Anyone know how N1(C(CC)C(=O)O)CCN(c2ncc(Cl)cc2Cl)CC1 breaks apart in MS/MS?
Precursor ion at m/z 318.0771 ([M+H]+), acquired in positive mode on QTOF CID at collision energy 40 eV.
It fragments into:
high [over 30%]	188.999 [C7H7Cl2N2+]; 215.014 [C9H9Cl2N2+]
mid [5 to 30%]	84.082 [C5H10N+]; 229.019; 272.072 [C12H16Cl2N3+]; 162.983 [C5H5Cl2N2+]; 186.983 [C7H5Cl2N2+]; 145.956 [C5H2Cl2N+]; 213.994 [C8H6Cl2N3+]; 153.022 [C7H6ClN2+]
low [up to 5%]	161.984; 130.087 [C6H12NO2+]; 172.967 [C6H3Cl2N2+]
Ion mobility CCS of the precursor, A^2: 170.8
